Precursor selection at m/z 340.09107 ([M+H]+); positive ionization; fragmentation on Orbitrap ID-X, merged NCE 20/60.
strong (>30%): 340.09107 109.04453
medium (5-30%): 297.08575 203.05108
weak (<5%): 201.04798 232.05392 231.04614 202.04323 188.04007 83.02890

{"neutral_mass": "339.0842", "precursor_ion": "C18H15FN3OS+", "fragments": "203.05108 C10H9N3S+, 109.04453 C7H6F+", "diagnostic_ions": "109.04453 = fluorobenzyl", "formula": "C18H14FN3OS", "rdbe": "13", "groups": "benzene ring; pyridine; thiophene; pyrimidine; aryl fluoride", "smiles": "c1(C)cc(C)c2c(n1)sc1c(=O)n(Cc3ccc(F)cc3)cnc12", "name": "3-(4-fluorobenzyl)-7,9-dimethylpyrido[3',2':4,5]thieno[3,2-d]pyrimidin-4(3H)-one"}
